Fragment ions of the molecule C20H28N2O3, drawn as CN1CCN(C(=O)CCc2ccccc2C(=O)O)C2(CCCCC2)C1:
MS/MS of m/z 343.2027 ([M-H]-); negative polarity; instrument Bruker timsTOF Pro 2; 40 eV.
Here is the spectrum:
>30%: [131.051 [C9H7O-] / 103.055 [C8H7-]]
5-30%: [299.212 [C19H27N2O-] / 205.134 [C12H17N2O-] / 133.066 [C9H9O-]]
<5%: [343.200 [C20H27N2O3-]]
CCS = 198.6
